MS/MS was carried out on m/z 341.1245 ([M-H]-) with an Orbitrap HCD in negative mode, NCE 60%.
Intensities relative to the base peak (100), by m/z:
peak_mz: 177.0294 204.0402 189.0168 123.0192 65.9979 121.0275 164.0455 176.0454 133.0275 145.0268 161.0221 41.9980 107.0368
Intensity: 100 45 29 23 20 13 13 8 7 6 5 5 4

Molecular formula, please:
C17H18N4O4
Exam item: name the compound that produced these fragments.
2-{3,6-DIMETHYL-4-OXO-4H,5H-[1,2]OXAZOLO[5,4-D]PYRIMIDIN-5-YL}-N-(4-ETHOXYPHENYL)ACETAMIDE
Annotation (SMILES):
CCOc1ccc(NC(=O)Cn2c(C)nc3onc(C)c3c2=O)cc1
